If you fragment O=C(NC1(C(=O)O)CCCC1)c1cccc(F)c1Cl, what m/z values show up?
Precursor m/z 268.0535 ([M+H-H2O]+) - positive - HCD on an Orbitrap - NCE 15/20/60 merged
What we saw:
240.0585  100% (C12H12ClFNO+), 156.9848  99% (C7H3ClFO+), 147.0005  6%
